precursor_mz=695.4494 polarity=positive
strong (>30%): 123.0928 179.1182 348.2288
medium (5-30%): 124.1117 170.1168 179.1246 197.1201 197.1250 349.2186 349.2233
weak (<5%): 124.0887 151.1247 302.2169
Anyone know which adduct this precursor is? [2M+H]+. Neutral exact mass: 347.2209. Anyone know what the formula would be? C19H29N3O3. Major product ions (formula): 348.2288 C19H30N3O3+, 179.1182 C10H15N2O+, 124.1117 C8H14N+, 123.0928 C7H11N2+. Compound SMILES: Cc1nn(C)c(C)c1CC(C)C(=O)N1C(C(=O)O)CC2CCCCC21. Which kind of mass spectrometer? Bruker timsTOF Pro 2. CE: 60 eV. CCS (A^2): 265.4.
